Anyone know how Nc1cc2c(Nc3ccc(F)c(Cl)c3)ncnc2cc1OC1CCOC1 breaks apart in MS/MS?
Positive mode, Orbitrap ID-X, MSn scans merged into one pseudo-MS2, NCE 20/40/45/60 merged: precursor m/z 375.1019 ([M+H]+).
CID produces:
(105.045,4.5); (108.044,3.9); (135.055,4.6); (160.050,7.5); (224.062,6.1); (269.083,24.9); (305.060,100.0); (375.101,74.5).
